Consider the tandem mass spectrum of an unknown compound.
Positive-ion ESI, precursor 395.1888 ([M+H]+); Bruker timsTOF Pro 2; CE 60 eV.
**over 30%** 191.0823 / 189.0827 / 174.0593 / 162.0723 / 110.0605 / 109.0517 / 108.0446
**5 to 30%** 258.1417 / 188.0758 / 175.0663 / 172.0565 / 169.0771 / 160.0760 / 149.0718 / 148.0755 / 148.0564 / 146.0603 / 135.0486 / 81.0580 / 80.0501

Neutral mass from [M+H]+: 395.1888 - 1.0073 = 394.1815 Da.
The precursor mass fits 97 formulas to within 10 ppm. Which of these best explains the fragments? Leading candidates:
C19H24F2N4O3 -0.3 ppm, 98%
C20H28FN2O3P -1.6 ppm, 93%
C22H23FN4O2 +2.6 ppm, 98%
C12H21F3N10O2 +3.6 ppm, 98%
Spectrum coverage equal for C22H23FN4O2 and C19H24F2N4O3. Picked C22H23FN4O2, +2.6 ppm, RDBE 13.
Breaking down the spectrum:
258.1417 C15H17FN3+, loss of C7H7NO2
191.0823 C10H11N2O2+, loss of C12H13FN2
189.0827 C11H10FN2+, loss of C11H14N2O2
188.0758 C11H9FN2+, loss of C11H15N2O2
174.0593 C10H7FN2+, loss of C12H17N2O2
172.0565 C11H7FN+, loss of C11H17N3O2
110.0605 C6H8NO+, loss of C16H16FN3O
108.0446 C6H6NO+, loss of C16H18FN3O
Formula C22H23FN4O2 - structure Cn1c(C(=O)N2Cc3cnn(-c4ccc(F)cc4)c3CC(C)(C)C2)cccc1=O.
